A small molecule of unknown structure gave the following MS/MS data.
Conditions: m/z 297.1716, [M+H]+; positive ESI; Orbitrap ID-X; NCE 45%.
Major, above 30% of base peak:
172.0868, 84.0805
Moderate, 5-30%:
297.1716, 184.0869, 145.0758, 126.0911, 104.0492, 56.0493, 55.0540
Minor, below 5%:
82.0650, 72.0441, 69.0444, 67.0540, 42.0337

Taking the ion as [M+H]+, the neutral mass is 297.1716 - 1.0073 = 296.1643 Da.
5 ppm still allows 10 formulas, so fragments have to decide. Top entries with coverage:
C14H21FN4O2 -1.8 ppm, 54%
C17H20N4O +2.1 ppm, 100%
C15H25N2O2P -3.5 ppm, 54%
C9H24N6O3S +4.3 ppm, 96%
Taking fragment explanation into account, C17H20N4O ranks highest (+2.1 ppm; RDBE 10).
Diagnostic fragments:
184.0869 C11H10N3+, loss of C6H11NO
172.0868 C10H10N3+, loss of C7H11NO
145.0758 C9H9N2+, loss of C8H12N2O
126.0911 C7H12NO+, loss of C10H9N3
84.0805 C5H10N+, loss of C12H11N3O; tetrahydropyridinium (piperidine type)
56.0493 C3H6N+, loss of C14H15N3O
55.0540 C4H7+, loss of C13H14N4O
Hence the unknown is CC(=O)N1CCC(Nc2cc(-c3ccccc3)ncn2)CC1, corresponding to C17H20N4O.
